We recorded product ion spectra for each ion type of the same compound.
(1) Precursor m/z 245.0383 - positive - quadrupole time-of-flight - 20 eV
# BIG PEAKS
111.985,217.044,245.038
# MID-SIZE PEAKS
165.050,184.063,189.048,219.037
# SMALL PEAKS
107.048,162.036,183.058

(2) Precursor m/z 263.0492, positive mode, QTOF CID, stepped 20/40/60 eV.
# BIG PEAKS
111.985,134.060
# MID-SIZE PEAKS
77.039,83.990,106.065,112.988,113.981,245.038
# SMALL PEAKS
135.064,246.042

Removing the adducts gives 262.0416 from 245.0383 as [M+H-H2O]+; 262.0419 from 263.0492 as [M+H]+.
Neutral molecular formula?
C12H10N2O3S
Determine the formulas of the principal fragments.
from the [M+H]+ precursor, 245.038 C12H9N2O2S+, 134.060 C8H8NO+, 111.985 C4H2NOS+, 106.065 C7H8N+, 83.990 C3H2NS+
Which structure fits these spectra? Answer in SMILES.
Cc1ccc(NC(=O)c2cscn2)cc1C(=O)O
